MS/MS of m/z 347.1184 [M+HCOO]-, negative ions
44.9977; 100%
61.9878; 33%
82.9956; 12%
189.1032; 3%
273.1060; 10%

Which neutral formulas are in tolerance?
C15H18N4OS (+0.2 ppm), C12H16F2N4O3 (+3.8 ppm), C14H22O5S (+4.6 ppm); 19 CHNOPSFCl formulas within 5 ppm
Give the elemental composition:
C15H18N4OS
Write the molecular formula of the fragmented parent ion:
C16H19N4O3S-
Which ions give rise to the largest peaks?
189.1032 C11H13N2O-
Compound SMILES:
CC(NC(=O)N1Cc2ccccc2CC1C)c1csnn1
Instrument:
Orbitrap ID-X
CE:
stepped or merged NCE 15/20/60
